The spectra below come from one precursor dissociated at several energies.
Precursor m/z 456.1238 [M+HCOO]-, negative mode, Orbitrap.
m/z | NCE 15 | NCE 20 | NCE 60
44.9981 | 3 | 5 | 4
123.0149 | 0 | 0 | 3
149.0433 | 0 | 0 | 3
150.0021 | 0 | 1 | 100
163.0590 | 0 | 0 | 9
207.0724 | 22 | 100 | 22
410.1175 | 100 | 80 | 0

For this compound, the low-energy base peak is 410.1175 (C21H20N3O4S-) and the high-energy base peak is 150.0021 (C7H4NOS-).
- Give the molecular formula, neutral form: C21H21N3O4S
- Name: N-[4-({[5-(2H-1,3-BENZODIOXOL-5-YL)-1,3,4-OXADIAZOL-2-YL]METHYL}SULFANYL)PHENYL]PENTANAMIDE
- What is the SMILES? CCCCC(=O)Nc1ccc(SCc2nnc(-c3ccc4c(c3)OCO4)o2)cc1
